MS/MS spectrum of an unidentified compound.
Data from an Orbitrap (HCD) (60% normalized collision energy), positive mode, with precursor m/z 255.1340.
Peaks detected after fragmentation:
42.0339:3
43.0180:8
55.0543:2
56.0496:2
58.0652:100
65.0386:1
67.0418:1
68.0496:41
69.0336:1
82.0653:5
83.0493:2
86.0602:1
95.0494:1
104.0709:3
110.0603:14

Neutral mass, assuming [M+H]+: 255.1340 - 1.0073 = 254.1267 Da.
With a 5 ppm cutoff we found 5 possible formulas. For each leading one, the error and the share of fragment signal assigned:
C12H18N2O4 +0.3 ppm, 100%
C10H20F2N2OS +1.1 ppm, 89%
C12H24ClFS -1.6 ppm, 1%
C7H19ClN6O2 +3.6 ppm, 63%
C9H19FN2O5 -4.2 ppm, 63%
Under C12H18N2O4, m/z 104.0709 reads as C4H10NO2+; under C10H20F2N2OS it has no valid formula.
The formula C12H18N2O4 best accounts for the observed fragments, at +0.3 ppm and RDBE 5.
With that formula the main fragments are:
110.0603 C6H8NO+, loss of C6H11NO3
82.0653 C5H8N+, loss of C7H11NO4
68.0496 C4H6N+, loss of C8H13NO4
58.0652 C3H8N+, loss of C9H11NO4
43.0180 C2H3O+, loss of C10H16N2O3
The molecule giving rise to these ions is Cc1noc(C)c1CCC(=O)N(C)C(C)C(=O)O (C12H18N2O4).
